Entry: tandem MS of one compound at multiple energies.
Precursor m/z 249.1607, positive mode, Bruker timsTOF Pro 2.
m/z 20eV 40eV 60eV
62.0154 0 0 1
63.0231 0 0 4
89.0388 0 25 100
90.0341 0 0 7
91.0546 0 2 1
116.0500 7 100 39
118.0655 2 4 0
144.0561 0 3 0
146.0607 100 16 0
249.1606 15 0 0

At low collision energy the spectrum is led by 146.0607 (C9H8NO+); at high energy, 89.0388 (C7H5+) takes over.
{"adduct": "[M+H]+", "fragments": "146.0607 C9H8NO+; 116.0500 C8H6N+; 89.0388 C7H5+", "formula": "C14H20N2O2", "smiles": "COc1cc(C#N)ccc1CNC(CO)C(C)C"}
